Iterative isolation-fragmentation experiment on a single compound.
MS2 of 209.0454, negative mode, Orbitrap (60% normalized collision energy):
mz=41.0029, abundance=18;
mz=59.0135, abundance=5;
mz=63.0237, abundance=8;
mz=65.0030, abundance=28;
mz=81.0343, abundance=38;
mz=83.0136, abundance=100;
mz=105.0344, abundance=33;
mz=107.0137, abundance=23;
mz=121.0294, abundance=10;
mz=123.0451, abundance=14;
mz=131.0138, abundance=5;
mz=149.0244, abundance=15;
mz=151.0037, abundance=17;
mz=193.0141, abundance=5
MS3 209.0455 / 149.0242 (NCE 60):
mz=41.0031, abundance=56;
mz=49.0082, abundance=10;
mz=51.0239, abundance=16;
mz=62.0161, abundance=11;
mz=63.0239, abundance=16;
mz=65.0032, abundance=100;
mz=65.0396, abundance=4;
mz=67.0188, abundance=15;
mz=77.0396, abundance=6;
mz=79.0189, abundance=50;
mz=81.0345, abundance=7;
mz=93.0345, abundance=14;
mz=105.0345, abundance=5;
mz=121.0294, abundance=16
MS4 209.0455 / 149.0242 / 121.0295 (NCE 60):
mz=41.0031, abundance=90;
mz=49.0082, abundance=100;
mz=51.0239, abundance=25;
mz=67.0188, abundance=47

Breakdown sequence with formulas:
C10H9O5-, minus C2H4O2 gives C8H5O3-, minus CO gives C7H5O2-
{"adduct": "[M-H]-", "formula": "C10H10O5", "class": "Organic oxygen compounds > Organooxygen compounds > Carbonyl compounds", "np_class": "Polyketides / Phloroglucinols / Acyl phloroglucinols", "smiles": "CC(=O)c1c(O)cc(O)c(C(C)=O)c1O", "name": "2,4-Diacetylphloroglucinol"}
